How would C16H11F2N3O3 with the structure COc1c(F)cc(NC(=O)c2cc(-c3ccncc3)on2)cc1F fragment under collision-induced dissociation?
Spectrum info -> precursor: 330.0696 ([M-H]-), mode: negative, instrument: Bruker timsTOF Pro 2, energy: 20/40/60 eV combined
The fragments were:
- BIG PEAKS (30-100%): 145.0404 [C8H5N2O-]
- MID-SIZE PEAKS (5-30%): 103.0283 / 65.9978 [C3NO-]
Ion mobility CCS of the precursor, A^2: 195.2
